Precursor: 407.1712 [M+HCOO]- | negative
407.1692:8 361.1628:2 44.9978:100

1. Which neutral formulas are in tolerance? C20H26O6 (+0.2 ppm), C17H27FO7 (-3.0 ppm), C15H26F4O5 (+3.8 ppm), C21H27FO2S (+3.9 ppm); 35 CHNOPSFCl formulas within 5 ppm
2. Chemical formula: C20H26O6
3. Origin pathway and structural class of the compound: Terpenoids; Diterpenoids
4. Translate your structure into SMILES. CC1CC(O)C23COC2(CO)CCCC3C12CC(c1ccoc1)OC2=O
5. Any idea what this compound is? Montanin d
6. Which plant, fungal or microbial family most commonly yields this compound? Lamiaceae
7. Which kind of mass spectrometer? Orbitrap ID-X, MSn scans merged into one pseudo-MS2
8. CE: NCE 15/20/40/60 merged
